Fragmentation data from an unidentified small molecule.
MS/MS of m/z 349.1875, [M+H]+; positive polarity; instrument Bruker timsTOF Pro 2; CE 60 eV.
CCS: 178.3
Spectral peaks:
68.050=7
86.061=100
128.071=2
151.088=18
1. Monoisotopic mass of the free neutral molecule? 348.1798
2. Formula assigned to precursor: C17H25N4O4+
3. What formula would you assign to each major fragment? 151.088 C8H11N2O+, 86.061 C4H8NO+, 68.050 C4H6N+
4. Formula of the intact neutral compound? C17H24N4O4
5. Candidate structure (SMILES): COc1ccnc(N2CCN(C(=O)C3CC(O)CN3C(C)=O)CC2)c1
